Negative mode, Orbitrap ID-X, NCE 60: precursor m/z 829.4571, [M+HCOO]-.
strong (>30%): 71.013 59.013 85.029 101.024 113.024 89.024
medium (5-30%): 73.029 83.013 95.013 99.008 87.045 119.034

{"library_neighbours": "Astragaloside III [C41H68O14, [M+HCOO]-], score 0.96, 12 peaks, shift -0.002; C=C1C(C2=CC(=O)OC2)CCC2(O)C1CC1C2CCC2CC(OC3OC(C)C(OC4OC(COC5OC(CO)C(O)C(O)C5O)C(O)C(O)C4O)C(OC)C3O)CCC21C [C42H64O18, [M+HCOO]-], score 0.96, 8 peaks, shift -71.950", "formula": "C41H68O14", "fragments": "113.024 C5H5O3-; 101.024 C4H5O3-; 85.029 C4H5O2-; 71.013 C3H3O2-; 59.013 C2H3O2-", "diagnostic_ions": "113.024 = hexuronic-acid or hexose ring fragment; 59.013 = acetate or sugar cross-ring ion", "groups": "alcohol; glycoside; steroid-type tetracycle", "smiles": "CC(C)(OC1OC(CO)C(O)C(O)C1O)C1CCC(C)(C2C(O)CC3(C)C4CC(O)C5C(C)(C)C(OC6OCC(O)C(O)C6O)CCC56CC46CCC23C)O1", "name": "Isoastragaloside IV", "main_genus": "Astragalus"}
